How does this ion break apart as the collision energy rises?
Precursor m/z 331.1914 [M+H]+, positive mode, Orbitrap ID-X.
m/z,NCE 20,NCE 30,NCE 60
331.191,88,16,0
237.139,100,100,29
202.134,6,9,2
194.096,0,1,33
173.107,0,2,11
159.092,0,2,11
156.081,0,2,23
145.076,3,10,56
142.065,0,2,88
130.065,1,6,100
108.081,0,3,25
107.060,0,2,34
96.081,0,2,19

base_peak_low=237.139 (C16H17N2+); base_peak_high=130.065 (C9H8N+)
Key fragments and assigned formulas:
237.139 C16H17N2+, 194.096 C14H12N+, 173.107 C11H13N2+, 159.092 C10H11N2+, 156.081 C11H10N+, 145.076 C9H9N2+, 142.065 C10H8N+, 130.065 C9H8N+
Empirical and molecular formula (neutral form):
C21H22N4
Assigned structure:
c1ccc(N2CC3CCN(Cc4ccnc5ccccc45)C3C2)nc1
Best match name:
4-{[5-(pyridin-2-yl)-octahydropyrrolo[2,3-c]pyrrol-1-yl]methyl}quinoline
